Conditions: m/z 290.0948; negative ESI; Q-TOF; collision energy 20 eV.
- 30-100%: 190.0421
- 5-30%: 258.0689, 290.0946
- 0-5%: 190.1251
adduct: [M-H]-
formula: C14H14FN3O3
smiles: O=C(NCc1nc2cc(F)ccc2[nH]1)C1(C(=O)OC)CC1
